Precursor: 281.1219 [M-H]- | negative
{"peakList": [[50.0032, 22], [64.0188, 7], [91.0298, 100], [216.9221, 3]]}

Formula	C13H16F2N4O
Fragments	91.0298 C5H3N2-, 64.0188 C4H2N-, 50.0032 C3N-
Rdbe	7
Smiles	N#Cc1ccc(C(=O)NC2CCN(CC(F)F)CC2)[nH]1
Instrument	Orbitrap ID-X
Collision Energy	60% (normalized)
